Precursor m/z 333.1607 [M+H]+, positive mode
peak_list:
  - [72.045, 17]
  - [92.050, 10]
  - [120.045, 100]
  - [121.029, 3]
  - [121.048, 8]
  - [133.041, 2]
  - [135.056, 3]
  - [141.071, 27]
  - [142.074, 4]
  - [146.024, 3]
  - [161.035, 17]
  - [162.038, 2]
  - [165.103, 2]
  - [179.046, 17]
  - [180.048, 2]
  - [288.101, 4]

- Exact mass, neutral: 332.1525
- Possible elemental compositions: C11H21FN8OS (-2.7 ppm), C21H20N2O2 (+2.8 ppm), C13H24N4O4S (+4.8 ppm), C14H17FN8O (+7.5 ppm), C16H18F2N6 (-8.1 ppm); 51 CHNOPSFCl formulas within 10 ppm
- Anyone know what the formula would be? C21H20N2O2
- Write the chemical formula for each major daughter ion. 288.101 C19H14NO2+; 146.024 C8H4NO2+; 141.071 C11H9+; 120.045 C7H6NO+; 92.050 C6H6N+; 72.045 C3H6NO+
- Structure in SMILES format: CN(C)C(=O)c1ccc(NC(=O)Cc2cccc3ccccc23)cc1
- State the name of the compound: N,N-dimethyl-4-[2-(naphthalen-1-yl)acetamido]benzamide
- Instrument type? Bruker timsTOF Pro 2
- CE: 40 eV
- CCS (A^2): 188.9
